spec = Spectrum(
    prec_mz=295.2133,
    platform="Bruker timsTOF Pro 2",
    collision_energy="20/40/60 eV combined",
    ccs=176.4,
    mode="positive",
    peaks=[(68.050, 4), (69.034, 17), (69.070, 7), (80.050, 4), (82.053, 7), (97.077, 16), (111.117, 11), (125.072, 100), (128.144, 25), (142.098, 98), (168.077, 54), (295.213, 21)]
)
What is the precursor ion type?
[M+H]+
From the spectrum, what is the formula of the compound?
C15H26N4O2
For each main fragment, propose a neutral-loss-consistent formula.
168.077 C7H10N3O2+, 142.098 C6H12N3O+, 128.144 C8H18N+, 125.072 C6H9N2O+, 111.117 C8H15+, 97.077 C5H9N2+, 82.053 C4H6N2+, 69.034 C4H5O+
Give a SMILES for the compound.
CCC1(CNC(=O)NCCCc2nc(C)no2)CCCC1
